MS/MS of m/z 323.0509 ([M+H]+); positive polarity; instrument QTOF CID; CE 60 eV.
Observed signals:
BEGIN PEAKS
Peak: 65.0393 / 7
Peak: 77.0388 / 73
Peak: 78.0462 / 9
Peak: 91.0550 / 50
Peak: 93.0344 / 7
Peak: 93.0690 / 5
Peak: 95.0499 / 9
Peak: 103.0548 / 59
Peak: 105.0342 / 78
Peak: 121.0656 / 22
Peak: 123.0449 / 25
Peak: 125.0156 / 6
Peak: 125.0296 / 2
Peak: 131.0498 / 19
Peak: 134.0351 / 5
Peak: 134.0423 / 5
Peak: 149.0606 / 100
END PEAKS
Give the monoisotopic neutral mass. 322.0430
Hallmark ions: 91.0550 = benzyl/tropylium; 77.0388 = phenyl
Chemical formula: C16H15ClO3S
Structure, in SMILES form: O=S(Cc1ccccc1Cl)Cc1cccc2c1OCCO2
Name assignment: 5-{[(2-chlorophenyl)methanesulfinyl]methyl}-2,3-dihydro-1,4-benzodioxine
